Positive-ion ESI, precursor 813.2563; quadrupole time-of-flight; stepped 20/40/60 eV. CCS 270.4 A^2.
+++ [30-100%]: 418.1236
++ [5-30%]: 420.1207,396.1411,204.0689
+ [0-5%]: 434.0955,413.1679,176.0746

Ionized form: [2M+Na]+
Elemental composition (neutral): C18H25N3O3S2
Fragment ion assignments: 204.0689 C8H14NO3S+; 176.0746 C7H14NO2S+
Inferred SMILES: CCS(=O)(=O)N1CCCC(C(=O)Nc2sc3c(c2C#N)CCCCC3)C1
